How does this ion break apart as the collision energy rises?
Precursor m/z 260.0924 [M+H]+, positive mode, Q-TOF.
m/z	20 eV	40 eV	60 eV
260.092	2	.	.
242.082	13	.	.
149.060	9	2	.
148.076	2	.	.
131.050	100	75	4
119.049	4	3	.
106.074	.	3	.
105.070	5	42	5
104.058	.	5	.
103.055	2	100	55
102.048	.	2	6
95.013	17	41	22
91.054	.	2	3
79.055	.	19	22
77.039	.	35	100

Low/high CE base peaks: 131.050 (C9H7O+) / 77.039 (C6H5+).
Major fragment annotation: 242.082 C14H12NO3+; 131.050 C9H7O+; 105.070 C8H9+; 103.055 C8H7+; 95.013 C5H3O2+; 79.055 C6H7+; 77.039 C6H5+. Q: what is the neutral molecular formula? C14H13NO4. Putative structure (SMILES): O=C(O)c1ccc(CCNC(=O)c2ccoc2)cc1. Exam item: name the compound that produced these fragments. 4-{2-[(furan-3-yl)formamido]ethyl}benzoic acid.
